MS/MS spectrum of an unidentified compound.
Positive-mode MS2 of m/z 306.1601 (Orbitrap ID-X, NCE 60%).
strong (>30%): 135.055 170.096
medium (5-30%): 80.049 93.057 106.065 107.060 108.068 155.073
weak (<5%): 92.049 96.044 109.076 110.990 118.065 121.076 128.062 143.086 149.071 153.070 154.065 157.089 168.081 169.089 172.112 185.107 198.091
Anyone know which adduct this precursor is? [M+H]+. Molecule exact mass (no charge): 305.1528. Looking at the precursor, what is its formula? C19H20N3O+. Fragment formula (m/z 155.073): C11H9N+. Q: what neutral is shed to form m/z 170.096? C7H8N2O. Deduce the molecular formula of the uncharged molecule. C19H19N3O. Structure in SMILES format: Cc1ccc(-n2cccc2CC(=O)NCc2ccncc2)cc1. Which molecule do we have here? 2-[1-(4-METHYLPHENYL)-1H-PYRROL-2-YL]-N-[(PYRIDIN-4-YL)METHYL]ACETAMIDE.
